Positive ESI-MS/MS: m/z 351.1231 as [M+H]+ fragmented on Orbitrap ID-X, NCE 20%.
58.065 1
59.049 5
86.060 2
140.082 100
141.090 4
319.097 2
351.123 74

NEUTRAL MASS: 350.1161
CANDIDATE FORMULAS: C14H18N6O3S (-0.8 ppm), C10H22F3N4O2PS (+1.4 ppm), C13H22F4O4S (-4.8 ppm); 48 CHNOPSFCl formulas within 5 ppm
FORMULA: C14H18N6O3S
PRECURSOR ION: C14H19N6O3S+
FRAGMENTS: 141.090 C6H11N3O+; 140.082 C6H10N3O+; 59.049 C3H7O+
RDBE: 9
SMILES: c1c(NS(=O)(=O)c2cnc3c(c2)c(C)nn3C)cnn1CCOC
